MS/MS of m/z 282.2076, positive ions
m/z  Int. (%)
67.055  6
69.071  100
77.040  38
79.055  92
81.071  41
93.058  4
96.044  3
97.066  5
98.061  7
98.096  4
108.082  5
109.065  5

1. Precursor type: [M+H]+
2. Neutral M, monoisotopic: 281.1991
3. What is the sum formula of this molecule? C16H27NO3
4. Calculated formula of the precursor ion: C16H28NO3+
5. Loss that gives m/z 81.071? C10H19NO3
6. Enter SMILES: O=C(O)C(CNC(=O)C1CCCCCCC1)CC1CC1
7. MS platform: Bruker timsTOF Pro 2
8. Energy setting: 60 eV
9. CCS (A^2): 172.6
